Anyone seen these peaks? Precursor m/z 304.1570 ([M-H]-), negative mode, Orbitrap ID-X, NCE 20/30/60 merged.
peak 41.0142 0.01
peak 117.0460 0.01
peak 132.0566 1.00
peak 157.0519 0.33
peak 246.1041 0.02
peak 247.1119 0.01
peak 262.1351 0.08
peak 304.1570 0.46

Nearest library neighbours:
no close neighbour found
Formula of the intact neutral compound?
C18H19N5
Molecular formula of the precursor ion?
C18H18N5-
Enter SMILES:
CC(C)c1ccc(C2N=C(N)Nc3nc4ccccc4n32)cc1
